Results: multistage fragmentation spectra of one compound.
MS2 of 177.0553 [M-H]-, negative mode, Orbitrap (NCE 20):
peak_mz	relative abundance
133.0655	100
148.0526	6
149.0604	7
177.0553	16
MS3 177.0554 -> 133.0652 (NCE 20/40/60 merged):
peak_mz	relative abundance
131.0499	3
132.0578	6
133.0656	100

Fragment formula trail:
C10H9O3- -(CO2)-> C9H9O-
1. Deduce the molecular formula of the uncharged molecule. C10H10O3
2. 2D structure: c1ccc2c(c1C)OC(C(=O)O)C2
